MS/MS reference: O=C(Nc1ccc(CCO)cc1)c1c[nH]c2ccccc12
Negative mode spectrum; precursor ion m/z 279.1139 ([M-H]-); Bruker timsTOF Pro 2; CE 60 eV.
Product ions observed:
(116.0506, 100) C8H6N-
(118.0661, 22) C8H8N-
(136.0768, 13) C8H10NO-
(92.0504, 8) C6H6N-
(106.0657, 6) C7H8N-
(134.0620, 5) C8H8NO-
(104.0493, 3) C7H6N-
